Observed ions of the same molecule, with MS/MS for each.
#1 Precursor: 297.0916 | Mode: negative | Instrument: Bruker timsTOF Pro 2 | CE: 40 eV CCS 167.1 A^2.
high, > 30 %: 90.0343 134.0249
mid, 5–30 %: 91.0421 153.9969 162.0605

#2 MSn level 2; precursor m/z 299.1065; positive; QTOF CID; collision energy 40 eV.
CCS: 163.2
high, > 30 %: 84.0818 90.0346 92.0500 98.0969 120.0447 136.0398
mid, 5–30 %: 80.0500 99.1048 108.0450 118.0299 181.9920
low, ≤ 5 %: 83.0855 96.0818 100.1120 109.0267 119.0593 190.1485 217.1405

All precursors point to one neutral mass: 298.0989 from 297.0916 as [M-H]-; 298.0992 from 299.1065 as [M+H]+.
Write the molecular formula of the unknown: C13H18N2O4S. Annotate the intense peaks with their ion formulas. from the [M-H]- precursor, 162.0605 C6H12NO2S-; 153.9969 C6H4NO2S-; 134.0249 C7H4NO2-; 90.0343 C6H4N-. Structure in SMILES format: CC1CCCN(S(=O)(=O)Nc2cccc(C(=O)O)c2)C1. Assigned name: 3-{[(3-methylpiperidin-1-yl)sulfonyl]amino}benzoic acid.
